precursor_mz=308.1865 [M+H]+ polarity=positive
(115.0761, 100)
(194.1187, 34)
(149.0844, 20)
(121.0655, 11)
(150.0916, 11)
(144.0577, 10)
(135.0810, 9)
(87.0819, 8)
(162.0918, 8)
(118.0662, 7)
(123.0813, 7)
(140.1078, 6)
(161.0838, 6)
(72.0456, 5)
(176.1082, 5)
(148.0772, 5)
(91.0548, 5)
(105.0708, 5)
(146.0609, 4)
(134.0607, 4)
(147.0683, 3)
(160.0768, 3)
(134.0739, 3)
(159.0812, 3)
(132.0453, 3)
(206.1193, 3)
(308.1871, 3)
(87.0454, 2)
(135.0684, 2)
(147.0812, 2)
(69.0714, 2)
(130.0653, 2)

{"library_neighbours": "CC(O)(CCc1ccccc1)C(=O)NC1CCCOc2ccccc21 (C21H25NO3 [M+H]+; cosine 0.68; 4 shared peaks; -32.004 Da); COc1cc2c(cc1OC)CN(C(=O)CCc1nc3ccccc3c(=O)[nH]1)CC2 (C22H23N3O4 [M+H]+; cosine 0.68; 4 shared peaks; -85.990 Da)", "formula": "C17H25NO4", "precursor_ion": "C17H26NO4+", "fragments": "194.1187 C11H16NO2+, 149.0844 C9H11NO+, 115.0761 C6H11O2+", "groups": "carboxylic acid, methoxy, tertiary amine, benzene ring, morpholine", "smiles": "COc1cccc(C2CN(CCC(C)(C)C(=O)O)CCO2)c1", "instrument": "Bruker timsTOF Pro 2", "collision_energy": "40 eV", "ccs": "177.5"}
